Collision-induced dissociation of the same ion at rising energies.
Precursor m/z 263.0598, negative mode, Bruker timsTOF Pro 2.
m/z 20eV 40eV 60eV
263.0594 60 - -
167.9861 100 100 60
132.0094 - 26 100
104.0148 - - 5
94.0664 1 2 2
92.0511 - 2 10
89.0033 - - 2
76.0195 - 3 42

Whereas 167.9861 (C7H3ClNO2-) is the most intense fragment under gentle conditions, 132.0094 (C7H2NO2-) prevails under harsh ones.
{"adduct": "[M-H]-", "formula": "C13H13ClN2O2", "smiles": "C1CCCC1(C#N)C(=O)Nc1ccc(Cl)cc1O"}
